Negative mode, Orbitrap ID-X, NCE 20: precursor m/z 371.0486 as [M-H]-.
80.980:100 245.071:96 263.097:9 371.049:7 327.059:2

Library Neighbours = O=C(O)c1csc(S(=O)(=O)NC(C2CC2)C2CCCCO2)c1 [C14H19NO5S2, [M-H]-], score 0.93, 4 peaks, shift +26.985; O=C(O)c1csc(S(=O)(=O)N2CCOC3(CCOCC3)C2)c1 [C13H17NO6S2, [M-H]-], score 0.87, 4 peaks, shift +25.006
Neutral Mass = 372.0562
Candidate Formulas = C7H14F5N6O2PS (+0.5 ppm), C16H19Cl2N2O2P (-0.7 ppm), C10H20ClF3N2O3S2 (+0.8 ppm), C13H16N4O5S2 (-0.9 ppm), C21H9F5O (-4.0 ppm); 91 CHNOPSFCl formulas within 5 ppm
Formula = C13H16N4O5S2
Fragments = 245.071 C8H13N4O3S-; 80.980 C4HS-
Smiles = O=C(O)c1csc(S(=O)(=O)N2CCc3c(nnn3CCOC)C2)c1
